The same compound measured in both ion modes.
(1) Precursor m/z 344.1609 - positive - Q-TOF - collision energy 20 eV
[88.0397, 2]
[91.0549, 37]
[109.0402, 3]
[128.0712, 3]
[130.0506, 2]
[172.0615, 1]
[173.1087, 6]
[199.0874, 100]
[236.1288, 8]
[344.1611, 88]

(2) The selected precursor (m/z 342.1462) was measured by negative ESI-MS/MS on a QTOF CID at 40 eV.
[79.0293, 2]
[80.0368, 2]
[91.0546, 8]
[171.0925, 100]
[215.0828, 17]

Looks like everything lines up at 343.1536 from 344.1609 as [M+H]+; 343.1535 from 342.1462 as [M-H]- neutral.
1. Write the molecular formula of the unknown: C18H21N3O4
2. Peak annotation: from the [M+H]+ precursor, 199.0874 C12H11N2O+; 173.1087 C11H13N2+; 91.0549 C7H7+
3. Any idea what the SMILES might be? Cc1c(C(=O)N2CCOC(CC(=O)O)C2)cnn1Cc1ccccc1
